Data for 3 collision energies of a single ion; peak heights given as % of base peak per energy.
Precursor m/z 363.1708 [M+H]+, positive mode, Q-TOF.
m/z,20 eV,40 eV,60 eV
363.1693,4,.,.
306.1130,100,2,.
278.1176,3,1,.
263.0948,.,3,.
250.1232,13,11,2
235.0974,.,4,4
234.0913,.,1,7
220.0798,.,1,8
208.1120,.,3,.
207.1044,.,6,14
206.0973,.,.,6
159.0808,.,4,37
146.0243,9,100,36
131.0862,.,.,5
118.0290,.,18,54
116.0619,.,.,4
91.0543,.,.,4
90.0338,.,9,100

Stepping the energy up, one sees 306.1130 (C19H16NO3+) lose its lead to 90.0338 (C6H4N+).
1. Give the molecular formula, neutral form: C22H22N2O3
2. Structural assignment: Cc1ccc2c(CC(=O)Nc3cccc(C(=O)NC4CC4)c3)coc2c1C
